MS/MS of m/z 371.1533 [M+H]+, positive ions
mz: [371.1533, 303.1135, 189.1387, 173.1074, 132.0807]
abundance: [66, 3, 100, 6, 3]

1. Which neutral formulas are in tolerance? C15H27FO7S (-0.3 ppm), C19H22N4O2S (-0.9 ppm), C8H22ClF3N8O3 (+1.3 ppm), C10H21F2N8O3P (+4.8 ppm); 43 CHNOPSFCl formulas within 5 ppm
2. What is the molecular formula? C19H22N4O2S
3. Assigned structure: Cc1ccccc1N1CCN(CC2=NS(=O)(=O)c3ccccc3N2)CC1
4. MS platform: Orbitrap ID-X
5. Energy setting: NCE 20
